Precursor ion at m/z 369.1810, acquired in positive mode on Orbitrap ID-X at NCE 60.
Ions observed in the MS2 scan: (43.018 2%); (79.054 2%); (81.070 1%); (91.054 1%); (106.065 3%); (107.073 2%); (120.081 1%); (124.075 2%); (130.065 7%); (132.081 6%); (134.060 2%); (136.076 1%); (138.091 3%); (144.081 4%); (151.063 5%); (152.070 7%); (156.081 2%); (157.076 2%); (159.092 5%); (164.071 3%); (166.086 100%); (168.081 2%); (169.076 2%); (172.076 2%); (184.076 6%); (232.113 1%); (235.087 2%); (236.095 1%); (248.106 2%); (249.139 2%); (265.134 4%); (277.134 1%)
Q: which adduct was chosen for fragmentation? [M+H]+
Molecular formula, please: C21H24N2O4
SMILES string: CC=C1CN2C3Cc4c([nH]c5ccccc45)C2(O)CC1C3(CO)C(=O)OC
Identify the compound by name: 19Z-16-epi-Voacarpine
